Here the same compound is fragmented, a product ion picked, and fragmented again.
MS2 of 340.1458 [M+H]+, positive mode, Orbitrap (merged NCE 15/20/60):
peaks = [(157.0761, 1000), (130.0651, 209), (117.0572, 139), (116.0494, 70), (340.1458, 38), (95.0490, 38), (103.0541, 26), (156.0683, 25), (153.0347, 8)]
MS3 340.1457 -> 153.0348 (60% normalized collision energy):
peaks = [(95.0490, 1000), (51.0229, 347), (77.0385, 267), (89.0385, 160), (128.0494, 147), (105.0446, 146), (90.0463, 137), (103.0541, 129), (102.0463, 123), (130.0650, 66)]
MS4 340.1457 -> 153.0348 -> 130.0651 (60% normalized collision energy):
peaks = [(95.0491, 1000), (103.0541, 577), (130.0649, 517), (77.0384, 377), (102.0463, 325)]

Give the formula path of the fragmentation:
C19H19FN3O2+ -(C11H13N3)-> C8H6FO2+
{"formula": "C19H18FN3O2", "smiles": "COc1cccc(C(=O)N(C)Cc2ccn(-c3ccccc3)n2)c1F"}
